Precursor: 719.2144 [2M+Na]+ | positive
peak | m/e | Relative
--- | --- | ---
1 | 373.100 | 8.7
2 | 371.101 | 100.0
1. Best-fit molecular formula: C15H19F3N2O2S
2. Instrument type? Bruker timsTOF Pro 2
3. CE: stepped 20/40/60 eV
4. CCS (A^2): 250.3
